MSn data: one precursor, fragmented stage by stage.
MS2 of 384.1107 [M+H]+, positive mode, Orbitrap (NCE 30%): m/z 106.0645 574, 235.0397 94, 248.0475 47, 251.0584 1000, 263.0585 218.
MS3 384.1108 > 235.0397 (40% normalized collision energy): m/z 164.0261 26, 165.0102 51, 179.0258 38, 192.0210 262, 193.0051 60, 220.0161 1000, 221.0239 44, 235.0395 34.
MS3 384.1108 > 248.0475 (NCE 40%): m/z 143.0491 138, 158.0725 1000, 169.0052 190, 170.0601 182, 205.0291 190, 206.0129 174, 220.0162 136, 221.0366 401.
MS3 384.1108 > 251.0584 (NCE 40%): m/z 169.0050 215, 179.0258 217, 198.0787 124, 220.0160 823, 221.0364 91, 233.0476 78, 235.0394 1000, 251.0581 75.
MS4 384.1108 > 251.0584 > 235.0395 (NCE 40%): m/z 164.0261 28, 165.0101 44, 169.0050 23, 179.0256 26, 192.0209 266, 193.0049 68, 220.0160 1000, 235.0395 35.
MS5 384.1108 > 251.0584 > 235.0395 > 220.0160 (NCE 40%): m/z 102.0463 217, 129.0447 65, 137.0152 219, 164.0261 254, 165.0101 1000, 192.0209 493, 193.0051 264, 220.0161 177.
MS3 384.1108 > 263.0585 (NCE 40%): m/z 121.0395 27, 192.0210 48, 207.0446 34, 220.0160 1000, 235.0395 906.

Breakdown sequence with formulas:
C20H19ClN3O3+ -(C8H7NO)-> C12H12ClN2O2+ -(H2N)-> C12H10ClNO2+ -(CH3)-> C11H7ClNO2+
C20H19ClN3O3+ -(C7H7NO)-> C13H12ClN2O2+
Formula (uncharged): C20H18ClN3O3. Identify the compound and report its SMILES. COc1ccc(-c2ccc(C=NNC(=O)CNc3ccccc3)o2)cc1Cl.
